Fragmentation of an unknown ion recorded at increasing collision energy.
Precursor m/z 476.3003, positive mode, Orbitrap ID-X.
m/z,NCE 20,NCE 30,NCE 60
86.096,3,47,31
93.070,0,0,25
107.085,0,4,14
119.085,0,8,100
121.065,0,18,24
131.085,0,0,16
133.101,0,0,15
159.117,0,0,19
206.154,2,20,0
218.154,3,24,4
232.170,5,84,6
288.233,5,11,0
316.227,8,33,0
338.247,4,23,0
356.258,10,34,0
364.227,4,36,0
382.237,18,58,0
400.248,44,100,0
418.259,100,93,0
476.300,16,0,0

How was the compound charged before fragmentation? [M+H]+
Exercise: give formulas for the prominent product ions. 418.259 C24H36NO5+, 400.248 C24H34NO4+, 382.237 C24H32NO3+, 364.227 C24H30NO2+, 356.258 C23H34NO2+, 338.247 C23H32NO+, 316.227 C20H30NO2+, 107.085 C8H11+
What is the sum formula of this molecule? C27H41NO6
Translate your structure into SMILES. CC1=CC2C=C(C)C(C)C3C(CC(C)C)NC(=O)C23OC(=O)CC2OC(C)(C)OC2C(O)CC1
